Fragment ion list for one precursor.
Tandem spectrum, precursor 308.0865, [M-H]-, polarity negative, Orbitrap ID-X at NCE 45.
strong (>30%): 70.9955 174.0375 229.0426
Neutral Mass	309.0936
Precursor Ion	C17H14N3OS-
Fragments	174.0375 C10H8NS-
Formula	C17H15N3OS
Rdbe	12
Groups	amide, benzene ring, pyridine, thiazole
Smiles	Cc1csc(-c2ccc(CNC(=O)c3cccnc3)cc2)n1
Name	N-{[4-(4-METHYL-1,3-THIAZOL-2-YL)PHENYL]METHYL}PYRIDINE-3-CARBOXAMIDE
